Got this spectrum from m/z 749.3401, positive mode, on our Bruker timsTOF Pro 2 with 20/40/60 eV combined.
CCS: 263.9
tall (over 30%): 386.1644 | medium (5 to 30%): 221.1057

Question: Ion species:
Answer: [2M+Na]+
Question: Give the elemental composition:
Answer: C22H22FN3O
Question: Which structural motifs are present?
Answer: urea; benzene ring; pyridine; aryl fluoride
Question: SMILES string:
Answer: CC(NC(=O)N(C)C(c1ccccc1)c1ccccn1)c1ccc(F)cc1
